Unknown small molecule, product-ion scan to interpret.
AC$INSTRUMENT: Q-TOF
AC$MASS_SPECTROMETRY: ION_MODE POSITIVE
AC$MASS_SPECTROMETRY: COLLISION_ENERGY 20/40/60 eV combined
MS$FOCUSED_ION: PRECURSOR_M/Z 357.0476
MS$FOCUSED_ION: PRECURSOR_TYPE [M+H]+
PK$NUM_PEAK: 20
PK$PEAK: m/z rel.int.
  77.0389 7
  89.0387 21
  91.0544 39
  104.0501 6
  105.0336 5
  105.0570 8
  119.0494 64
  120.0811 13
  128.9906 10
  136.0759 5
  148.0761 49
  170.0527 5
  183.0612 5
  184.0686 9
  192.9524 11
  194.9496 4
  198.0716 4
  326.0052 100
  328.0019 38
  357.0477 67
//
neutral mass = 356.0398
precursor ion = C15H15ClFN2O3S+
diagnostic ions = 105.0336 = benzoyl, 91.0544 = benzyl/tropylium, 77.0389 = phenyl
formula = C15H14ClFN2O3S
groups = amide; sulfonamide; benzene ring; aryl fluoride; aryl chloride
smiles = CNC(=O)c1cccc(CNS(=O)(=O)c2cccc(Cl)c2F)c1
name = 3-[(3-chloro-2-fluorobenzenesulfonamido)methyl]-N-methylbenzamide
